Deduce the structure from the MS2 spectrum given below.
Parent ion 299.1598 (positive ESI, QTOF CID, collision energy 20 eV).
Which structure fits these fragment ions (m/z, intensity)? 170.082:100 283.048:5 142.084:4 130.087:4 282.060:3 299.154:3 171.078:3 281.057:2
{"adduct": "[M+H]+", "precursor_ion": "C14H23N2O5+", "formula": "C14H22N2O5", "rdbe": "5", "groups": "carboxylic acid; amide; piperidine", "smiles": "CN(CC(=O)N1CCCC(C(=O)O)C1)C(=O)C1CCOC1"}
